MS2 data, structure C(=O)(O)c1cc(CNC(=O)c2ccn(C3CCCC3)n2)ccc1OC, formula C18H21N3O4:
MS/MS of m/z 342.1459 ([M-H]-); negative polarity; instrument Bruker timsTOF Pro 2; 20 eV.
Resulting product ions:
strong (>30%): 230.0906 [C12H12N3O2-] 178.0973 [C9H12N3O-] 200.0843 159.0565 [C9H7N2O-]
medium (5-30%): 298.1543 [C17H20N3O2-] 230.0992 296.1368 [C17H18N3O2-] 119.0492 [C8H7O-] 268.1345 143.0506 342.1476
